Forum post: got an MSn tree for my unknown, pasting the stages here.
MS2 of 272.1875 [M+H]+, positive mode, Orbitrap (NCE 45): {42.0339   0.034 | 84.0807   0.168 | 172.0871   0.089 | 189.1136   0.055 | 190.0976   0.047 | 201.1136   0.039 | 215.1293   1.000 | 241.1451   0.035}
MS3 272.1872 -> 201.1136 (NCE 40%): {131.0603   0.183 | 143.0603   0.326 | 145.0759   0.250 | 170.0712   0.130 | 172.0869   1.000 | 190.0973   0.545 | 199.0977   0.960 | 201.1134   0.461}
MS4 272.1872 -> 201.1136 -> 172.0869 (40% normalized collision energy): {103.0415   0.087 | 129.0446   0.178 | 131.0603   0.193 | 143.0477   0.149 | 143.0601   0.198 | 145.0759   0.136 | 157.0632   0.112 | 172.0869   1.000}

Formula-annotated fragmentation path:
C15H22N5+ -(C4H9N)-> C11H13N4+ -(CH3N)-> C10H10N3+
Question: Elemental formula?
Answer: C15H21N5
Question: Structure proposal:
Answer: CN1CCN(c2nc(N(C)C)c3ccccc3n2)CC1
